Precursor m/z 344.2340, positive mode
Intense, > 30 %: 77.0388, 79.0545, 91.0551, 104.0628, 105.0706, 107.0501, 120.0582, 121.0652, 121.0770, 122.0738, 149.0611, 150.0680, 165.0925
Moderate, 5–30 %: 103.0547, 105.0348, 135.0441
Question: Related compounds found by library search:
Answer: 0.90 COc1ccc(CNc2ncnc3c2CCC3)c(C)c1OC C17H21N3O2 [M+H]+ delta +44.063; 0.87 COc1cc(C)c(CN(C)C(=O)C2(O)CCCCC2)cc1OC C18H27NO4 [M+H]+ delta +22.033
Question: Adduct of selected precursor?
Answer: [M+H]+
Question: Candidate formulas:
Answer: C12H31ClFN7O (+1.3 ppm), C20H29N3O2 (+2.2 ppm), C18H28F3N3 (+9.3 ppm); 21 CHNOPSFCl formulas within 10 ppm
Question: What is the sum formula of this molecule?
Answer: C20H29N3O2
Question: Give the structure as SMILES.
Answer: c1nn(C(C)C)c2c1CCCC2NCc1ccc(OC)c(OC)c1C
Question: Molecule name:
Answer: N-[(3,4-dimethoxy-2-methylphenyl)methyl]-1-(propan-2-yl)-4,5,6,7-tetrahydro-1H-indazol-7-amine
Question: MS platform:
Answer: Bruker timsTOF Pro 2
Question: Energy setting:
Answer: 60 eV
Question: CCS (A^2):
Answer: 187.1
